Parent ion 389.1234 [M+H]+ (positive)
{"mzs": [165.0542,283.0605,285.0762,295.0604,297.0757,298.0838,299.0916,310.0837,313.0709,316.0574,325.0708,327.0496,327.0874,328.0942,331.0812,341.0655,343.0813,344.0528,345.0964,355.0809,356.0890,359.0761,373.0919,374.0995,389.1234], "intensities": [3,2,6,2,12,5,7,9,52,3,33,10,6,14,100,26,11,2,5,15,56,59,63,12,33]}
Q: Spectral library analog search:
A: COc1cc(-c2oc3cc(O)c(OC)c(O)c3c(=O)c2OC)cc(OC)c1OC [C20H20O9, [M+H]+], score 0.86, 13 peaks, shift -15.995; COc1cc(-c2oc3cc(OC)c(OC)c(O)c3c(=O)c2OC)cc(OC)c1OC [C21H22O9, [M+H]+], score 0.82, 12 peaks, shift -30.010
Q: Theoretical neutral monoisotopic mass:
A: 388.1158
Q: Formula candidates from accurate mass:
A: C20H20O8 (+0.8 ppm), C11H14F2N10O4 (-1.6 ppm), C15H21ClN4O6 (+3.0 ppm), C13H23ClF6N2S (-3.5 ppm), C14H21F4N2O4P (-3.6 ppm); 78 CHNOPSFCl formulas within 5 ppm
Q: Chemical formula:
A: C20H20O8
Q: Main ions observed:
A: 373.0919 C19H17O8+, 359.0761 C18H15O8+, 331.0812 C17H15O7+
Q: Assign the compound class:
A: Flavonoids
Q: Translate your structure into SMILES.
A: COc1ccc(-c2oc3cc(OC)c(OC)c(O)c3c(=O)c2OC)cc1OC
Q: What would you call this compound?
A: Artemetin
Q: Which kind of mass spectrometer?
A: Orbitrap ID-X
Q: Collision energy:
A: NCE 45
